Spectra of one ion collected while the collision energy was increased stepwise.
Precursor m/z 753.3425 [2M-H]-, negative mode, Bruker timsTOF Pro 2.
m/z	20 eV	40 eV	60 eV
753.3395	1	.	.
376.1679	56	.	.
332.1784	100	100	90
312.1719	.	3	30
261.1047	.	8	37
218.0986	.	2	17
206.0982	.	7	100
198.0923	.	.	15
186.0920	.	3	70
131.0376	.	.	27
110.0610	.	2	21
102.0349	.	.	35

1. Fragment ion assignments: 376.1679 C19H23FN3O4-; 312.1719 C18H22N3O2-; 261.1047 C14H14FN2O2-; 218.0986 C13H13FNO-; 206.0982 C12H13FNO-; 198.0923 C13H12NO-; 186.0920 C12H12NO-; 110.0610 C6H8NO-
2. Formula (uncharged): C19H24FN3O4
3. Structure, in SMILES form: O=C(NC(C(=O)O)c1ccccc1F)C1CCCN(C(=O)N2CCCC2)C1
4. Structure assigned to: 2-(2-fluorophenyl)-2-{[1-(pyrrolidine-1-carbonyl)piperidin-3-yl]formamido}acetic acid
